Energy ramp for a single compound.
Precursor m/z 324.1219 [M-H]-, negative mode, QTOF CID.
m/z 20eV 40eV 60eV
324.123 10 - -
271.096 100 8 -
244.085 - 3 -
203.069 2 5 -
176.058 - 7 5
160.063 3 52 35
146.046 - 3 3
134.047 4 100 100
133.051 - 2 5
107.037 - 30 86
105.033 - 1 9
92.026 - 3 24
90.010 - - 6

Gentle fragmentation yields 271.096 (C12H11N6O2-) as the main ion, while stronger fragmentation makes 134.047 (C5H4N5-) the main ion.
- Note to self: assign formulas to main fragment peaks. 271.096 C12H11N6O2-; 160.063 C7H6N5-; 134.047 C5H4N5-
- What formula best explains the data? C15H15N7O2
- Which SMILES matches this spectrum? N#CCCn1ncc2c(NCCNC(=O)c3ccco3)ncnc21
